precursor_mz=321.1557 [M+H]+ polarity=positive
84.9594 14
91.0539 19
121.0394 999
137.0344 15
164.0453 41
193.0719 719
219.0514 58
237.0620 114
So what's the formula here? C15H20N4O4. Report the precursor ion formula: C15H21N4O4+. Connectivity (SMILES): CCOc1ccc(-c2noc(CNC(=O)OC(C)(C)C)n2)cn1. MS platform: Orbitrap ID-X. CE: NCE 60%.
